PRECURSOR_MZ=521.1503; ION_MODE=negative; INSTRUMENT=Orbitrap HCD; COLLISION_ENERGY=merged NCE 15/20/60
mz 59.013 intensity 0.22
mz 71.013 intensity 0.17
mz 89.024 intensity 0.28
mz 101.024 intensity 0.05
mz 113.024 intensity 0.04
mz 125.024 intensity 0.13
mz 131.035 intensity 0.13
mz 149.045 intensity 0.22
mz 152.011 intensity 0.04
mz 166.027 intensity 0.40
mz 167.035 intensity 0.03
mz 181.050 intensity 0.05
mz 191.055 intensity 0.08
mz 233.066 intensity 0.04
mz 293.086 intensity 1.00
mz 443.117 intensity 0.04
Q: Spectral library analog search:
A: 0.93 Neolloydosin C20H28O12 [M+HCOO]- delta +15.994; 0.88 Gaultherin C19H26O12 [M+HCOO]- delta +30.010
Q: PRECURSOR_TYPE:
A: [M+HCOO]-
Q: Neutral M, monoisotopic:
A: 476.1530
Q: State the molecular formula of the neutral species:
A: C20H28O13
Q: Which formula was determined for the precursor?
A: C21H29O15-
Q: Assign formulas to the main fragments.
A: 293.086 C11H17O9-; 166.027 C8H6O4-; 149.045 C5H9O5-; 131.035 C5H7O4-; 125.024 C6H5O3-; 89.024 C3H5O3-; 71.013 C3H3O2-; 59.013 C2H3O2-
Q: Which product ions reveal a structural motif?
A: 59.013 = acetate or sugar cross-ring ion
Q: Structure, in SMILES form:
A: COC(=O)c1ccc(OC)cc1OC1OC(COC2OCC(O)C(O)C2O)C(O)C(O)C1O
Q: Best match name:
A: Primeverin
